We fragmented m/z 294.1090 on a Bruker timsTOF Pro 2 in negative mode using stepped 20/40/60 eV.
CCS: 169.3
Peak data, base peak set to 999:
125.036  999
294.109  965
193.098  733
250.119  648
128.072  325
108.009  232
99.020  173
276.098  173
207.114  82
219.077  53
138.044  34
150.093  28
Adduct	[M-H]-
Formula	C13H17N3O5
Smiles	Cn1c(=O)ccn(CC(=O)N2CCCCC2C(=O)O)c1=O
